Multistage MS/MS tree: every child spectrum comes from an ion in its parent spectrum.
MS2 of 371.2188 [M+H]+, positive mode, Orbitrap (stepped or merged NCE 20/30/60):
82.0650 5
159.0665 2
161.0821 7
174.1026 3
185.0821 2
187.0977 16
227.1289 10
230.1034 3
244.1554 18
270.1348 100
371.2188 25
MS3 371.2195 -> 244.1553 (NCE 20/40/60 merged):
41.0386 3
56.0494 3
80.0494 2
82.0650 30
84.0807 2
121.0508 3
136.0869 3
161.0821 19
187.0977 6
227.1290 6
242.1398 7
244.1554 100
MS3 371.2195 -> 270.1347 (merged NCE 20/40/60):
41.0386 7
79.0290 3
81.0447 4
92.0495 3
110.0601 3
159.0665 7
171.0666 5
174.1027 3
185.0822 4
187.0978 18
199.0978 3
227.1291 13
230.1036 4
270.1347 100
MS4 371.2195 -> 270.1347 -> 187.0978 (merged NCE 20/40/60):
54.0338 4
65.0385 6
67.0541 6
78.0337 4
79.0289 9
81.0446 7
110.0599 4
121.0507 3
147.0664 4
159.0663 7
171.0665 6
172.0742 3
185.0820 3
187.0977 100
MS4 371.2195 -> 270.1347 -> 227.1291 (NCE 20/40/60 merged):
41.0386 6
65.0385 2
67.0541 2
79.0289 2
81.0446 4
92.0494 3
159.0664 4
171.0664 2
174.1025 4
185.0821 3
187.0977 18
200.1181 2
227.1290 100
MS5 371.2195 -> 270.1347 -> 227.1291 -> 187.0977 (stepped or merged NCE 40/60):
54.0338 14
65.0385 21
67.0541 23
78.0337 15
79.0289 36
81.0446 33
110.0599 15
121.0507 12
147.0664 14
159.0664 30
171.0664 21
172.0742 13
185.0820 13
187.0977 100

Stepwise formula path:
C19H27N6O2+ -(C6H9NO2)-> C13H18N5+
C19H27N6O2+ -(C5H11NO)-> C14H16N5O+ -(C4H5NO)-> C10H11N4+
C19H27N6O2+ -(C5H11NO)-> C14H16N5O+ -(CHNO)-> C13H15N4+ -(C3H4)-> C10H11N4+
Formula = C19H26N6O2
Smiles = O=C(NC1CCOCC1)N1CCC(c2nnc3ccc(C4CC4)nn23)CC1
